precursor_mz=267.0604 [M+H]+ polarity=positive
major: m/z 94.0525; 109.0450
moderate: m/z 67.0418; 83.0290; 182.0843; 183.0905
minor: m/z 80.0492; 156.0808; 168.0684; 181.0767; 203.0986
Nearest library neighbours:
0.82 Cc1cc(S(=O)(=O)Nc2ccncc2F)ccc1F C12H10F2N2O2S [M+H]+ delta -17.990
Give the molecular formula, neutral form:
C12H11FN2O2S
Label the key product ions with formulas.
109.0450 C7H6F+; 94.0525 C5H6N2+; 80.0492 C5H6N+
Diagnostic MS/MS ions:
109.0450 = fluorobenzyl
Structure, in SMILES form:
c1ncccc1NS(=O)(=O)Cc1ccc(F)cc1
What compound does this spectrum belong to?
1-(4-fluorophenyl)-N-(pyridin-3-yl)methanesulfonamide
Instrument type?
Bruker timsTOF Pro 2
Collision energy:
40 eV
Collision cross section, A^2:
154.3
